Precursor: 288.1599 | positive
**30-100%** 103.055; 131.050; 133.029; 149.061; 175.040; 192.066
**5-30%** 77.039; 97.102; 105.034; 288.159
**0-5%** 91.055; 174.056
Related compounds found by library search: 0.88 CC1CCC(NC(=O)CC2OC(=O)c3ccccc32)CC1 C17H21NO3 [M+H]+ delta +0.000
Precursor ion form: [M+H]+
Formula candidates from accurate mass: C10H21N7OS (-0.7 ppm), C17H21NO3 (+1.7 ppm), C14H22FNO4 (-2.3 ppm), C11H23F2NO5 (-6.3 ppm); 15 CHNOPSFCl formulas within 10 ppm
Based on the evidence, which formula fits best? C17H21NO3
Fragment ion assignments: 192.066 C10H10NO3+; 175.040 C10H7O3+; 149.061 C9H9O2+; 133.029 C8H5O2+; 131.050 C9H7O+
Double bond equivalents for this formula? 8
Groups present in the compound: lactone; amide; benzene ring
Library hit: N-cycloheptyl-2-(3-oxo-1,3-dihydro-2-benzofuran-1-yl)acetamide
Report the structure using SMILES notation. O=C(CC1OC(=O)c2ccccc21)NC1CCCCCC1
Instrument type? Bruker timsTOF Pro 2
Energy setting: 20/40/60 eV combined
CCS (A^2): 172.9
